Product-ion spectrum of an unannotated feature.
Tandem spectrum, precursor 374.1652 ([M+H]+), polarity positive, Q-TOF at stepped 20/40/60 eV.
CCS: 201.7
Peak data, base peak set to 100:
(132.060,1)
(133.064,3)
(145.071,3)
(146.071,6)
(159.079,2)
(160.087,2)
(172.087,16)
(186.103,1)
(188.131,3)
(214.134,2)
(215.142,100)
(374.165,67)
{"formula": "C18H23N5O2S", "smiles": "c12cc(NS(=O)(=O)c3cnn(CC)c3)ccc1[nH]c(C1CCCCC1)n2"}
